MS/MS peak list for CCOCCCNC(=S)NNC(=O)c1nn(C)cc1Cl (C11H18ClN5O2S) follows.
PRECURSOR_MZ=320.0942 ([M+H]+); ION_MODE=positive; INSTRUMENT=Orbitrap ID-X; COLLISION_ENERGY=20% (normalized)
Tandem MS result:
high	175.038 [C5H8ClN4O+]
mid	85.065 [C5H9O+], 143.001 [C5H4ClN2O+], 274.053 [C9H13ClN5OS+]
low	100.021 [C4H6NS+], 115.032 [C4H7N2S+], 146.063 [C6H12NOS+], 157.027 [C5H6ClN4+], 161.011
